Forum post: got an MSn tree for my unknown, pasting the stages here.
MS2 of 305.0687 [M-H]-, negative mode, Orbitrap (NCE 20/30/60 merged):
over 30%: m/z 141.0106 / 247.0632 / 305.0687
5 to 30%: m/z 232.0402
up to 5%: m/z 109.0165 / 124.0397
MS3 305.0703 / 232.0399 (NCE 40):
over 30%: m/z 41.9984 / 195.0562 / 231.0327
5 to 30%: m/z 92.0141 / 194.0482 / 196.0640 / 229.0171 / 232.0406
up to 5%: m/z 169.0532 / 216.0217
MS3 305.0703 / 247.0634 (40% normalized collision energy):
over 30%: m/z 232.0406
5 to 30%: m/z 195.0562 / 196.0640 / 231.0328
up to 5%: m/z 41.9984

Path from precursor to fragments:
C15H14ClN2O3-, minus C2H2O2 gives C13H12ClN2O-
Q: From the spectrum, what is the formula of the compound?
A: C15H15ClN2O3
Q: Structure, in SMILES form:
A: C(=O)(COc1ccc(Cl)cc1C)Nc1ccc(OC)nc1
Q: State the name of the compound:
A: 2-(4-chloro-2-methylphenoxy)-N-(6-methoxy-3-pyridinyl)acetamide
